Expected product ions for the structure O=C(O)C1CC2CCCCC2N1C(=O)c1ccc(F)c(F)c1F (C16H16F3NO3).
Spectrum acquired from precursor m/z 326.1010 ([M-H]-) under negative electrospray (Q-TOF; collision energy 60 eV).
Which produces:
# S (above 30% of base peak)
180.0262
# M (5-30%)
111.0047, 113.0204, 131.0109, 137.0203, 204.0631
# W (below 5%)
93.0144, 117.0136, 232.0958
CCS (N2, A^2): 180.9
